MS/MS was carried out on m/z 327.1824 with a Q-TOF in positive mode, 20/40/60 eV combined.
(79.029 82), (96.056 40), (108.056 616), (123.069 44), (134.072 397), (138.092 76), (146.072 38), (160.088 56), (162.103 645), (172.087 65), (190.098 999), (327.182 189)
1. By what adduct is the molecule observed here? [M+H]+
2. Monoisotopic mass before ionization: 326.1743
3. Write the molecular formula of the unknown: C18H22N4O2
4. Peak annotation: 190.098 C10H12N3O+, 162.103 C9H12N3+, 134.072 C7H8N3+, 108.056 C5H6N3+, 79.029 C4H3N2+
5. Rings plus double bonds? 10
6. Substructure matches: amide, methoxy, benzene ring, piperidine, pyrimidine
7. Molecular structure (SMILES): COc1ccccc1N(C)C(=O)C1CCN(c2ncccn2)CC1
